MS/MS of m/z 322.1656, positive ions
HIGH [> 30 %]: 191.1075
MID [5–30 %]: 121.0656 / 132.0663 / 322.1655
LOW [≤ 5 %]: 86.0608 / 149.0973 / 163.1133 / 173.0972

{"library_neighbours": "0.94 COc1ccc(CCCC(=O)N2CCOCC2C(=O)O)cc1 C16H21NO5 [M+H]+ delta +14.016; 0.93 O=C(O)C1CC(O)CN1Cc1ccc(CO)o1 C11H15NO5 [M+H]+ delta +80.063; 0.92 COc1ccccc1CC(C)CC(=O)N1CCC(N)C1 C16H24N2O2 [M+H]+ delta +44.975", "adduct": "[M+H]+", "formula": "C17H23NO5", "fragments": "191.1075 C12H15O2+; 173.0972 C12H13O+; 132.0663 C5H10NO3+; 121.0656 C8H9O+", "smiles": "COc1ccccc1CC(C)CC(=O)N1CCOCC1C(=O)O", "instrument": "Bruker timsTOF Pro 2", "collision_energy": "20 eV", "ccs": "173.3"}
